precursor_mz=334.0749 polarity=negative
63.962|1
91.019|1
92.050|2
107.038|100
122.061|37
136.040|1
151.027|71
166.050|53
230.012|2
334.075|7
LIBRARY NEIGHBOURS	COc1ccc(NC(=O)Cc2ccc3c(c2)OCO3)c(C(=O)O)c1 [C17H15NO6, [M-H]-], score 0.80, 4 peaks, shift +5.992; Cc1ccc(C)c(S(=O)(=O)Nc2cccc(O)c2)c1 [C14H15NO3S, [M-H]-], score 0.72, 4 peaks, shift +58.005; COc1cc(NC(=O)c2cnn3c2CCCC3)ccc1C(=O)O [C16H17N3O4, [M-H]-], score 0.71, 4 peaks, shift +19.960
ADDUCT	[M-H]-
FORMULA	C16H17NO5S
NAME	4-methoxy-3-(2-phenylethanesulfonamido)benzoic acid
SMILES	COc1ccc(C(=O)O)cc1NS(=O)(=O)CCc1ccccc1
INSTRUMENT	Orbitrap ID-X, MSn scans merged into one pseudo-MS2
COLLISION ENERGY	stepped or merged NCE 20/30/40/60
